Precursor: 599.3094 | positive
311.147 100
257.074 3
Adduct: [2M+Na]+
Formula: C15H20N4O2
Instrument: Bruker timsTOF Pro 2
Collision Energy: 20/40/60 eV combined
